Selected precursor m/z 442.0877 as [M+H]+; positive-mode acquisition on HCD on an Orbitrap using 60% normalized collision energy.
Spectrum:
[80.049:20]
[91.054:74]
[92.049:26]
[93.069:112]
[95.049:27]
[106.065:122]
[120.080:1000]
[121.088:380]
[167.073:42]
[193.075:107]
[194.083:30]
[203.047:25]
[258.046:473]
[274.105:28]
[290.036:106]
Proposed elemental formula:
C21H19N3O4S2
Give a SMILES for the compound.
Cc1ccc(C)c(NS(=O)(=O)c2ccc(NC3=NS(=O)(=O)c4ccccc43)cc2)c1
Known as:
N-(2,5-dimethylphenyl)-4-[(1,1-dioxido-1,2-benzisothiazol-3-yl)amino]benzenesulfonamide
